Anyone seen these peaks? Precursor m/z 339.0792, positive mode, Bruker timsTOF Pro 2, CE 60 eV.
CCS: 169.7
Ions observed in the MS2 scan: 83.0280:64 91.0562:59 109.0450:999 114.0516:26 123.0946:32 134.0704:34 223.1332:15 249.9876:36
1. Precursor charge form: [M+Na]+
2. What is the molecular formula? C13H17FN2O4S
3. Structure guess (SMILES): COC1CC(C(N)=O)N(S(=O)(=O)Cc2ccc(F)cc2)C1
